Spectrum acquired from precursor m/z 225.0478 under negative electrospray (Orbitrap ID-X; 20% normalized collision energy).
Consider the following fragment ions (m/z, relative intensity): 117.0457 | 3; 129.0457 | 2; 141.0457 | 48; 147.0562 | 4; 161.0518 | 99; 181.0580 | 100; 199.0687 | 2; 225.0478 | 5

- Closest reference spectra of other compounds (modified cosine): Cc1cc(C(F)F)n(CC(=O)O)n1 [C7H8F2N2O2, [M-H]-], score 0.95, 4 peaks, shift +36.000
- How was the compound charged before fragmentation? [M-H]-
- Anyone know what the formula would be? C10H8F2N2O2
- Rings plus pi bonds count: 7
- Groups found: carboxylic acid; benzene ring; imidazole
- Write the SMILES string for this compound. Cn1c(C(F)(F)C(=O)O)nc2ccccc21
